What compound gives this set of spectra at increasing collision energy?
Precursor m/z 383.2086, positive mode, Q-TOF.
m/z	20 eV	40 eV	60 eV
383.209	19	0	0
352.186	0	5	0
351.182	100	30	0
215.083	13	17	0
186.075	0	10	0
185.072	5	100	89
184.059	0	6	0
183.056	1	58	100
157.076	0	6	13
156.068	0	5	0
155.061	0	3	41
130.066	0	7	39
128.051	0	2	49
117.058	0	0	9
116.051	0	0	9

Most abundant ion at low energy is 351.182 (C20H23N4O2+); at high energy it is 183.056 (C11H7N2O+).
Question: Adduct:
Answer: [M+H]+
Question: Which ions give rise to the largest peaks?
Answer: 351.182 C20H23N4O2+, 215.083 C12H11N2O2+, 185.072 C11H9N2O+, 183.056 C11H7N2O+, 157.076 C10H9N2+, 155.061 C10H7N2+, 130.066 C9H8N+, 128.051 C9H6N+
Question: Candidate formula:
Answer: C21H26N4O3
Question: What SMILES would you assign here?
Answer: COCc1c(C(=O)N2CCC3(CCN(C)C3=O)CC2)cnn1-c1ccccc1
